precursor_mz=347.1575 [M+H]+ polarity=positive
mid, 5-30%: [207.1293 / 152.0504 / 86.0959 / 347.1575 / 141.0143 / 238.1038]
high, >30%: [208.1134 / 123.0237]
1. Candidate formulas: C11H27N2O8P (-0.8 ppm), C19H20F2N2O2 (+2.7 ppm), C13H22N4O7 (+4.0 ppm); 33 CHNOPSFCl formulas within 5 ppm
2. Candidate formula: C19H20F2N2O2
3. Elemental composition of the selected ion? C19H21F2N2O2+
4. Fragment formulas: 208.1134 C12H15FNO+, 207.1293 C12H16FN2+, 123.0237 C7H4FO+
5. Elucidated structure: CC(C)(CNC(=O)c1ccccc1F)CNC(=O)c1ccccc1F
6. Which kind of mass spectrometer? Orbitrap ID-X
7. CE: NCE 30%
